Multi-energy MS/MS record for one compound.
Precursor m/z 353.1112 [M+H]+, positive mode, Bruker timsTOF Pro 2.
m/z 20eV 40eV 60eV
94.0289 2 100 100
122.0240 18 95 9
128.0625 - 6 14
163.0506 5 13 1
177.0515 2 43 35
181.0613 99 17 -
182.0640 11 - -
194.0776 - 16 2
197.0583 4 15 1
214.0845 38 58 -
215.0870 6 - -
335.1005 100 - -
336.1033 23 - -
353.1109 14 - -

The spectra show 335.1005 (C17H14F3N2O2+) as the strongest signal at low energy, with 94.0289 (C5H4NO+) taking its place at high energy.
Assigned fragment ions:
335.1005 C17H14F3N2O2+, 214.0845 C11H11F3N+, 197.0583 C11H8F3+, 194.0776 C11H10F2N+, 181.0613 C8H9N2O3+, 177.0515 C11H7F2+, 163.0506 C8H7N2O2+, 128.0625 C10H8+
Formula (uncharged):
C17H15F3N2O3
Assigned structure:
O=C(c1ncccc1O)N1CC(O)CC1c1ccc(C(F)(F)F)cc1
